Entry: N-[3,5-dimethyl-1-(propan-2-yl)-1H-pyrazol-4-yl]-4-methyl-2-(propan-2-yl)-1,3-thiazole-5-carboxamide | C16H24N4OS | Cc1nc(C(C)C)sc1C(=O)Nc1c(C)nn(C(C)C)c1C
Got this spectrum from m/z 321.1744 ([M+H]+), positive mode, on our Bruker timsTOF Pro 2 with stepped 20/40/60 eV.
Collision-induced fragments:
30-100%: m/z 140.0533 [C7H10NS+], 142.0678 [C7H12NS+], 168.0482 [C8H10NOS+], 279.1277 [C13H19N4OS+], 321.1751 [C16H25N4OS+]
5-30%: m/z 70.9949, 110.0715 [C5H8N3+], 126.0375 [C6H8NS+], 127.0453 [C6H9NS+], 138.0664 [C6H8N3O+]
0-5%: m/z 95.0610 [C5H7N2+], 98.0062 [C4H4NS+]
